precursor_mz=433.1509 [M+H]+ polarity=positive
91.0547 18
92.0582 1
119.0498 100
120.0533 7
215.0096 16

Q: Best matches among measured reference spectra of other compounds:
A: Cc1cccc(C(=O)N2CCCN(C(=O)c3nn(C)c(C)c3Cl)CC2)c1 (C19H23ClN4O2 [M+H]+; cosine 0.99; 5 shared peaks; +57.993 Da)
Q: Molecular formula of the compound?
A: C21H22F2N4O2S
Q: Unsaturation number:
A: 12
Q: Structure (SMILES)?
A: c1(C)ccc(C(=O)N2CCC(NC(=O)c3cc4c(C(F)F)nn(C)c4s3)CC2)cc1
Q: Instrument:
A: Bruker timsTOF Pro 2
Q: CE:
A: 40 eV
Q: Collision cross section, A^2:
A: 211.1
